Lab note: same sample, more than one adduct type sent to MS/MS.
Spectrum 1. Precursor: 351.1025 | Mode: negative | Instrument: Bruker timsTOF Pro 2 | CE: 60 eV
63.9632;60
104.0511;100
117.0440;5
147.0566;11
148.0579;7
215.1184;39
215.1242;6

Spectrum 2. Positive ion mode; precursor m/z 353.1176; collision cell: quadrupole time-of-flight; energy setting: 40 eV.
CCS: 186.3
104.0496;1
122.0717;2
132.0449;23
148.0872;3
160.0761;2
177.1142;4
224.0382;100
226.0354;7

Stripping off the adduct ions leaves 352.1098 from 351.1025 as [M-H]-; 352.1103 from 353.1176 as [M+H]+.
FORMULA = C16H20N2O5S
FRAGMENTS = from the [M-H]- precursor, 215.1184 C13H15N2O-, 147.0566 C8H7N2O-, 117.0440 C7H5N2-, 104.0511 C7H6N-, 63.9632 O2S-
SMILES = CC1(C(=O)O)CCN(C(=O)c2ccc(N3CCCS3(=O)=O)cc2)C1
NAME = 1-[4-(1,1-dioxo-1lambda6,2-thiazolidin-2-yl)benzoyl]-3-methylpyrrolidine-3-carboxylic acid
